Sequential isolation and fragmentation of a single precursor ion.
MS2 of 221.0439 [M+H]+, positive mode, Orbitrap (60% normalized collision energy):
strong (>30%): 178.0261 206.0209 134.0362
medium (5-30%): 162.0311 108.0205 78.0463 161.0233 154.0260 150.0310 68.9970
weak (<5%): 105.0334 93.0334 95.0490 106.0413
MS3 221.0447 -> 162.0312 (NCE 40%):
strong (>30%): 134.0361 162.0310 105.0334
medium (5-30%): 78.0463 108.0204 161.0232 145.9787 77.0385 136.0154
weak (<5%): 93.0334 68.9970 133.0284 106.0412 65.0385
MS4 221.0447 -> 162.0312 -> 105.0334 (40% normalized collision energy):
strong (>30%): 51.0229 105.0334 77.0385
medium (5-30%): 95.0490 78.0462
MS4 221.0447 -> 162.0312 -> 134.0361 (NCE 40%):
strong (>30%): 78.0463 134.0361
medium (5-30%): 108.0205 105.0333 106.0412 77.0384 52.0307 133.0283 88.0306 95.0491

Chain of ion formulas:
C11H9O5+ -(C2H3O2)-> C9H6O3+ -(CO)-> C8H6O2+
Proposed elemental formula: C11H8O5. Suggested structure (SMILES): COc1cccc2oc(C(=O)O)cc(=O)c12. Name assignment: 5-METHOXY-4-OXO-4H-CHROMENE-2-CARBOXYLIC ACID.
